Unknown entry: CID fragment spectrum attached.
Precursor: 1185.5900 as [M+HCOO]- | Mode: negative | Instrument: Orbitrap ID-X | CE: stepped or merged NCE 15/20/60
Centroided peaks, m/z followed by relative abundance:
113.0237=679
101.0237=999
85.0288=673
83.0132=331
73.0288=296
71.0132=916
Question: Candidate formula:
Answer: C54H92O25
Question: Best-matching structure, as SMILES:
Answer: CC(COC1OC(CO)C(O)C(O)C1O)C1CCC2(CCC3(C)C(CCC4C5(C)CCC(OC6OC(CO)C(O)C(O)C6OC6OC(CO)C(O)C(O)C6O)C(C)(COC6OC(CO)C(O)C(O)C6O)C5CCC43C)C2O)CO1
Question: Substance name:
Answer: Hosenkoside K
